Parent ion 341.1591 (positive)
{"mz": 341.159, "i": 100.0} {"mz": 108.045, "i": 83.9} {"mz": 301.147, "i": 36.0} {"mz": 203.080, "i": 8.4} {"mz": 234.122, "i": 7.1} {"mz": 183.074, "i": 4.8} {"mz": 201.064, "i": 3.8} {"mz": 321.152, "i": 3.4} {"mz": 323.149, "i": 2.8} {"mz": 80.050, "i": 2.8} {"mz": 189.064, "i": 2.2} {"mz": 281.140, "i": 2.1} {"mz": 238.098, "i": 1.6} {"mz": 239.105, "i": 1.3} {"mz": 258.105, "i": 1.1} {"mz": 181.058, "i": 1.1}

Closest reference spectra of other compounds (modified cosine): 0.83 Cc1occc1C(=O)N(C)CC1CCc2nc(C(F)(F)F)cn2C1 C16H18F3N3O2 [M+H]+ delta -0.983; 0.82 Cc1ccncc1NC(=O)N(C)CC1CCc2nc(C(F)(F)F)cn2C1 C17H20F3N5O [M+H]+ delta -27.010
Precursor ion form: [M+H]+
Monoisotopic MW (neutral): 340.1511
Which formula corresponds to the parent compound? C16H19F3N4O
Precursor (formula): C16H20F3N4O+
Write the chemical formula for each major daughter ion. 301.147 C16H18FN4O+; 203.080 C9H10F3N2+; 108.045 C6H6NO+
In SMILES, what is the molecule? Cc1[nH]ccc1C(=O)N(C)CC1CCc2nc(C(F)(F)F)cn2C1
Instrument: Bruker timsTOF Pro 2
Energy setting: stepped 20/40/60 eV
Collision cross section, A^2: 172.1
